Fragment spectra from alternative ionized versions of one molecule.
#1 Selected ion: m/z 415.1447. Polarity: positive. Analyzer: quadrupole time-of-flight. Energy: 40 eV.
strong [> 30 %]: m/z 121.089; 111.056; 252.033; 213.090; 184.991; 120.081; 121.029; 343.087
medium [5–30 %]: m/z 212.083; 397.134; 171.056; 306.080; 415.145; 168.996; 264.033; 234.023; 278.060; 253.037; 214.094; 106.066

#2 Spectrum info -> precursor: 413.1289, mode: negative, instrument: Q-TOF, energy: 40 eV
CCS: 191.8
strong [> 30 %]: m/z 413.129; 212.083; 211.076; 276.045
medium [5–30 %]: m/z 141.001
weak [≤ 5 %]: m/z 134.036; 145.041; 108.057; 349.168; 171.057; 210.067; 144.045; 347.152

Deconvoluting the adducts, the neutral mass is 414.1374 from 415.1447 as [M+H]+, 414.1362 from 413.1289 as [M-H]-.
formula	C20H22N4O4S
fragments	from the [M-H]- precursor, 212.083 C12H10N3O-, 141.001 C6H5O2S-, 134.036 C6H4N3O-, 108.057 C5H6N3-
name	3-({2-hydroxy-4-azatricyclo[4.2.1.0,3,7]nonan-4-yl}sulfonyl)-N-(2-methylpyrimidin-4-yl)benzamide
smiles	N(C(=O)c1cccc(S(=O)(=O)N2CC3CC4CC3C2C4O)c1)c1ccnc(C)n1
